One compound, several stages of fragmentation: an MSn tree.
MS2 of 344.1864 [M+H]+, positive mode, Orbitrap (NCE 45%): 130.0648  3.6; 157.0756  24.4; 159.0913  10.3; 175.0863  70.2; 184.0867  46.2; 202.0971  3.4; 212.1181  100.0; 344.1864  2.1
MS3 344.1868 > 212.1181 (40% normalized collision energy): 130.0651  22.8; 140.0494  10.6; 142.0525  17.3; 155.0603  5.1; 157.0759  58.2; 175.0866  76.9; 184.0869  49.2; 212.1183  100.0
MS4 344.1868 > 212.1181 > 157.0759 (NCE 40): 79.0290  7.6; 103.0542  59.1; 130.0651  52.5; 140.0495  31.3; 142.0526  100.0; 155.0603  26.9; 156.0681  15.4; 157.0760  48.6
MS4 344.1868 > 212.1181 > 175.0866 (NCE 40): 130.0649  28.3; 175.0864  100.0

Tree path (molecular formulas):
C21H22N5+ -(C8H8N2)-> C13H14N3+ -(C3H5N)-> C10H9N2+
Question: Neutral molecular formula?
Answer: C21H21N5
Question: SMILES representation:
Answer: Cc1nc2ccccc2n1C1CN(c2nc3c(cc2C#N)CCCC3)C1
